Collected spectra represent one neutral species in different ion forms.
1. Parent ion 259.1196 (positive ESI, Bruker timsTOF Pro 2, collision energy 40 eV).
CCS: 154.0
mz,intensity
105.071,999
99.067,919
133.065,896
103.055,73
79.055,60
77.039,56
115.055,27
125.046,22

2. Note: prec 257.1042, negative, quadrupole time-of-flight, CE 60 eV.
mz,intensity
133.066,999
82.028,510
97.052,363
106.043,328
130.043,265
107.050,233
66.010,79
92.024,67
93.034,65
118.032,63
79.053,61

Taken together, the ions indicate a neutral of 258.1123 from 259.1196 as [M+H]+; 258.1115 from 257.1042 as [M-H]-.
1. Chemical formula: C13H14N4O2
2. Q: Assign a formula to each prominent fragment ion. from the [M+H]+ precursor, 133.065 C9H9O+, 105.071 C8H9+, 103.055 C8H7+, 99.067 C3H7N4+, 79.055 C6H7+
3. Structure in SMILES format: Cn1ncnc1NC(=O)C1CCOc2ccccc21
